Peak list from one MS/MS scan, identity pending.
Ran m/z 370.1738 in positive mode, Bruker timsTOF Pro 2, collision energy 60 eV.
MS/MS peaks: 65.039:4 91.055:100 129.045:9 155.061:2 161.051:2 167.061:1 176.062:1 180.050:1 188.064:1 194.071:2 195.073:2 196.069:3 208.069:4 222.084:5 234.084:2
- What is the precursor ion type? [M+H]+
- Molecular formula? C21H21F2N3O
- Can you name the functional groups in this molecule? aniline nitrogen, benzene ring, pyrimidine
- SMILES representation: c1cccc2nc(C(F)F)nc(N(Cc3ccccc3)CC3CCCO3)c12
